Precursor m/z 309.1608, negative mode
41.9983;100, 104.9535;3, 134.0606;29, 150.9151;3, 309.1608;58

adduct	[M-H]-
neutral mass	310.1681
candidate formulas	C19H22N2O2 (-0.2 ppm), C16H26ClF3 (+1.8 ppm), C12H22N8S (-2.4 ppm), C14H23ClN6 (+2.6 ppm), C12H19FN8O (+4.8 ppm); 13 CHNOPSFCl formulas within 5 ppm
formula	C19H22N2O2
fragments	134.0606 C8H8NO-, 41.9983 CNO-
diagnostic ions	41.9983 = cyanate
groups	amide; benzene ring
smiles	Cc1cccc(C(=O)NCC(C)NC(=O)c2cccc(C)c2)c1
instrument	Orbitrap ID-X, MSn scans merged into one pseudo-MS2
collision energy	stepped or merged NCE 20/40/45/60
